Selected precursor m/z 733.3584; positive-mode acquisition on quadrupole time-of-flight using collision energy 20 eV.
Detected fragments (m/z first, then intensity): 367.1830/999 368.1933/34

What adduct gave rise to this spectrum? [2M+H]+. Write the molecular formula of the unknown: C22H23FN2O2.
